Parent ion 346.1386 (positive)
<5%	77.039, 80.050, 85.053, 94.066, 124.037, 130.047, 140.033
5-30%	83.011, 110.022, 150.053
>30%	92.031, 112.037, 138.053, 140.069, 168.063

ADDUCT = [M+H]+
FORMULA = C15H18F3N3O3
GROUPS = amide, tertiary amine, benzene ring, morpholine, trifluoromethyl
SMILES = C(NC(=O)C1COCCN1CC(F)(F)F)C(=O)Nc1ccccc1
NAME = N-phenyl-2-{[4-(2,2,2-trifluoroethyl)morpholin-3-yl]formamido}acetamide
INSTRUMENT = Bruker timsTOF Pro 2
COLLISION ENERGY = 60 eV
CCS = 176.1
